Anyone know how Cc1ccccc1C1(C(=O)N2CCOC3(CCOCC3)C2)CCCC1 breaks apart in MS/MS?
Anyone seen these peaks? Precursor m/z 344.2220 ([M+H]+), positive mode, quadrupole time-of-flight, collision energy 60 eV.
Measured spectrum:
159.117	3	C12H15+
117.070	3	C9H9+
105.070	100	C8H9+
103.054	4	C8H7+
79.054	5	C6H7+
77.038	5	C6H5+
67.054	2	C5H7+
CCS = 179.5
